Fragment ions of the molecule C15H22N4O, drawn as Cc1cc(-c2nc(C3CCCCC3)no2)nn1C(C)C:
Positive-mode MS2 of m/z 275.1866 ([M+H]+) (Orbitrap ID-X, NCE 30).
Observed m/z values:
strong (>30%): 151.0865 [C8H11N2O+] 109.0396 [C5H5N2O+]
medium (5-30%): 126.0912
weak (<5%): 275.1870 [C15H23N4O+] 150.1026 83.0855 [C6H11+] 55.0542 [C4H7+]
